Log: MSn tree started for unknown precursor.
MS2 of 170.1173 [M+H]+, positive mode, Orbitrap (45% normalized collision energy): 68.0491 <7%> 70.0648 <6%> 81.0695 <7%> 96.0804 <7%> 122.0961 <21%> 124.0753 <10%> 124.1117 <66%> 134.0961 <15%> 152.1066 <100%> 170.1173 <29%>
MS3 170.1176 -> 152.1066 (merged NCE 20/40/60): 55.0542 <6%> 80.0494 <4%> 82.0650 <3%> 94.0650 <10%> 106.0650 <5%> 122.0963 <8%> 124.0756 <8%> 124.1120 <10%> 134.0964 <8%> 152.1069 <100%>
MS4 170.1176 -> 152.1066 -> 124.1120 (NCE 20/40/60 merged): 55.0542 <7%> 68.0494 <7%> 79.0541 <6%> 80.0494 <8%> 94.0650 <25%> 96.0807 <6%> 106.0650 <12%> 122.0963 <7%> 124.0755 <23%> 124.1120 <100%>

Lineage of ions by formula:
C9H16NO2+ -(H2O)-> C9H14NO+ -(CO)-> C8H14N+
1. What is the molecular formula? C9H15NO2
2. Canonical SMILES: O=C(O)C1CC2CCCCN2C1
